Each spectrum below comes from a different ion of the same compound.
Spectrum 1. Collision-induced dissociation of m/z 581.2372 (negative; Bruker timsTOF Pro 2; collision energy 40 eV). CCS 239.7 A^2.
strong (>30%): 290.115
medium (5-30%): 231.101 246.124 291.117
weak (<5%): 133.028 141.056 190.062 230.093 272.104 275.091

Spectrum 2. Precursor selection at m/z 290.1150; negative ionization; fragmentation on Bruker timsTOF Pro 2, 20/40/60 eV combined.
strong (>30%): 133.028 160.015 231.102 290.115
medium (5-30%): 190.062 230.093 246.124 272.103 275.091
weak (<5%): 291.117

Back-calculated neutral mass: 291.1222 from 581.2372 as [2M-H]-, 291.1223 from 290.1150 as [M-H]-.
- Which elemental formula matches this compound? C14H17N3O4
- Peak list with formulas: from the [2M-H]- precursor, 290.115 C14H16N3O4-; 272.104 C14H14N3O3-; 246.124 C13H16N3O2-; 190.062 C9H8N3O2-
- Resolved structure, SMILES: Cc1noc2ncc(NC(=O)CC(C)(C)CC(=O)O)cc12
